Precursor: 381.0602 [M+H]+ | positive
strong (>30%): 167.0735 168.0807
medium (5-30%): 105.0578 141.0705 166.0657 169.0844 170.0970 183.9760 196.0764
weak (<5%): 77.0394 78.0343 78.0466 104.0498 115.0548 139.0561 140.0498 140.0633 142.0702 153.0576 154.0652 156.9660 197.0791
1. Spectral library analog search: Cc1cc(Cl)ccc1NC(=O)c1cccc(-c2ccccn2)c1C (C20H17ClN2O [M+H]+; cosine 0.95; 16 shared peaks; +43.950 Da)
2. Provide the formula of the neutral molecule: C20H17BrN2O
3. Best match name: N-(2-bromo-4-methylphenyl)-2-methyl-3-(pyridin-2-yl)benzamide
4. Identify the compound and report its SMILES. Cc1ccc(NC(=O)c2cccc(-c3ccccn3)c2C)c(Br)c1
5. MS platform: Bruker timsTOF Pro 2
6. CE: 60 eV
7. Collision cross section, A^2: 192.3
